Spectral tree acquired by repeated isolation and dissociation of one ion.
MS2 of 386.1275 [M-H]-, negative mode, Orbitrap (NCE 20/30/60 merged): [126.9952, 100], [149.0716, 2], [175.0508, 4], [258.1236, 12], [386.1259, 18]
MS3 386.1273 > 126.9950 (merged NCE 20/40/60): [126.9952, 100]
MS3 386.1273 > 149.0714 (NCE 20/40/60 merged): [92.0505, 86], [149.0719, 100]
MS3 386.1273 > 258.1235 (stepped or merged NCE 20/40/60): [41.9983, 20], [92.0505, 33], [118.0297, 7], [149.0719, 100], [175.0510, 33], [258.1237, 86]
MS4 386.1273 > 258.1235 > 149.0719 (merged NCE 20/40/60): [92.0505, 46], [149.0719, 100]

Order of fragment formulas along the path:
C20H21ClN3O3- -(C14H17N3O2)-> C6H4ClO-
C20H21ClN3O3- -(C12H12ClNO2)-> C8H9N2O-
C20H21ClN3O3- -(C6H5ClO)-> C14H16N3O2- -(C6H7NO)-> C8H9N2O-
So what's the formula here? C20H22ClN3O3
Structural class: Benzene and substituted derivatives / N-phenylureas
Please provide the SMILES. c1(NC(=O)N2CCC(Oc3ccccc3Cl)CC2)cccc(C(=O)NC)c1
